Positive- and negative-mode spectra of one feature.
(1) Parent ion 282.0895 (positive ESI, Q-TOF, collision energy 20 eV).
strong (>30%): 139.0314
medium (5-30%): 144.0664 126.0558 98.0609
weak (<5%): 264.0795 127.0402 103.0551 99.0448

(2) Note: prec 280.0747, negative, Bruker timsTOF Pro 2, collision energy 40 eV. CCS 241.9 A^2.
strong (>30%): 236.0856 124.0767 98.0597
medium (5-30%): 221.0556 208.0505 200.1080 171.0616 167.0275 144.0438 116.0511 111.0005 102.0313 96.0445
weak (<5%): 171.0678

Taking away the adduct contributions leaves 281.0822 from 282.0895 as [M+H]+; 281.0820 from 280.0747 as [M-H]-.
{"formula": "C14H16ClNO3", "fragments": "from the [M-H]- precursor, 236.0856 C13H15ClNO-, 124.0767 C7H10NO-, 111.0005 C6H4Cl-, 98.0597 C5H8NO-, 96.0445 C5H6NO-", "smiles": "CC(NC(=O)C1(C(=O)O)CCC1)c1cccc(Cl)c1"}
